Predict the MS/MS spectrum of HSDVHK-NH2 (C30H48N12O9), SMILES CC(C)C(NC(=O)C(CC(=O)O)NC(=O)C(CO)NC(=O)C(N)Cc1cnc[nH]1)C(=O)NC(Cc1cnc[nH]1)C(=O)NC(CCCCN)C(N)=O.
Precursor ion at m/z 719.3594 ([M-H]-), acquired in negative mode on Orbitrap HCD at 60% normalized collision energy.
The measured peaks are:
> 30 % at m/z 166.0981 [C8H12N3O-] 93.0455 [C5H5N2-] 246.1355 [C12H16N5O-].
5–30 % at m/z 67.0296 [C3H3N2-] 136.0512 [C6H6N3O-] 175.0626 [C8H7N4O-] 195.0773 [C9H11N2O3-] 144.1138 [C6H14N3O-] 73.0404 [C2H5N2O-] 95.0246 [C4H3N2O-].
